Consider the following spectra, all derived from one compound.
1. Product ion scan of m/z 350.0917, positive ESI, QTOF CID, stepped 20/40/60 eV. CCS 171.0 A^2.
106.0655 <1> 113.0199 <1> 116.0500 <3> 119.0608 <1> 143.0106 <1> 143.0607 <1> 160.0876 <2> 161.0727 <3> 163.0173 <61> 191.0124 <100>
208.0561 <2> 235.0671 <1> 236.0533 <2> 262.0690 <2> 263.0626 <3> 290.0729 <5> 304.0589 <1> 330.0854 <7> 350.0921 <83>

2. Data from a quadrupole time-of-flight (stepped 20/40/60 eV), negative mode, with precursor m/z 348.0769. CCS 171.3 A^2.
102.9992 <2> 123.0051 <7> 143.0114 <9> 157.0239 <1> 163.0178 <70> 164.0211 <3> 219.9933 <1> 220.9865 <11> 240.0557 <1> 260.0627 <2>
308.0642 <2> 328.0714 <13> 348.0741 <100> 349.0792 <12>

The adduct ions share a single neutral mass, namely 349.0844 from 350.0917 as [M+H]+; 349.0842 from 348.0769 as [M-H]-.
1. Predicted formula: C17H11F4N3O
2. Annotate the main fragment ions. from the [M-H]- precursor, 328.0714 C17H9F3N3O-, 163.0178 C7H3F4-, 143.0114 C7H2F3-, 123.0051 C7HF2-
3. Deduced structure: O=C(Nc1ccnn1-c1ccccc1)c1ccc(F)cc1C(F)(F)F
